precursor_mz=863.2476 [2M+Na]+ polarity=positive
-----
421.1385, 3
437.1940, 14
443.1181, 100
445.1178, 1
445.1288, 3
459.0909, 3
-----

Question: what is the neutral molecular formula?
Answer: C24H18F2N2O3
Question: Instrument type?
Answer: Bruker timsTOF Pro 2
Question: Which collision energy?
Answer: 40 eV
Question: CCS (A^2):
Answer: 276.8
